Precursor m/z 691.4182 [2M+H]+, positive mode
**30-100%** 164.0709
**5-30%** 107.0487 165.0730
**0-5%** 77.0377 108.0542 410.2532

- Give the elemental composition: C19H27N3O3
- Count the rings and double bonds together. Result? 8
- Structure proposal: CC1CN(C(=O)C2CC2)CCC1NCc1ccc(OCC(N)=O)cc1
- Which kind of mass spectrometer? Bruker timsTOF Pro 2
- CE: 60 eV
- CCS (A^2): 254.7
